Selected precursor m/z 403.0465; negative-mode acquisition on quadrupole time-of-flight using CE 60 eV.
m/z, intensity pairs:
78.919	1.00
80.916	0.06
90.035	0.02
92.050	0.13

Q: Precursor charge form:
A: [M-H]-
Q: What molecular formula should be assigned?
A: C19H18BrFN2O2
Q: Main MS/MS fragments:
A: 92.050 C6H6N-, 78.919 Br-
Q: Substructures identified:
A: amide, benzene ring, piperidine, aryl fluoride, aryl bromide
Q: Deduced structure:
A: O=C(Nc1ccccc1)C1CCN(C(=O)c2cc(F)ccc2Br)CC1
